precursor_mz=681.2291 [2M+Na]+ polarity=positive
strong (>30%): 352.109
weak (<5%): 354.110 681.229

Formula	C17H19N3O2S
Precursor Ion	C34H38N6NaO4S2+
Instrument	Bruker timsTOF Pro 2
Collision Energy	20 eV
Ccs	249.6
